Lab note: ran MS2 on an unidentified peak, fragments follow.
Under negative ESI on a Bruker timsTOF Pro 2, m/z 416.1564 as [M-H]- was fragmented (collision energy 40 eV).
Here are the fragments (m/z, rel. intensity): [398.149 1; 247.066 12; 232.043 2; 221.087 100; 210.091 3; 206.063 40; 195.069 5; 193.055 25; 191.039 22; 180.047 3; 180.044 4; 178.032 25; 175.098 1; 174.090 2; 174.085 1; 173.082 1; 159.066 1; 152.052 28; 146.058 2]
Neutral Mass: 417.1635
Fragments: 247.066 C11H11N4OS-, 221.087 C10H13N4S-, 206.063 C11H9FNO2-, 193.055 C8H9N4S-, 191.039 C8H7N4S-, 180.047 C9H7FNO2-, 178.032 C9H5FNO2-, 152.052 C8H7FNO-
Formula: C20H24FN5O2S
Rdbe: 11
Groups: amide, methoxy, thioether, benzene ring, pyrimidine, aryl fluoride
Smiles: c1(C(C)NC(=O)CCc2c(C)nc3nc(SC)nn3c2C)ccc(OC)c(F)c1
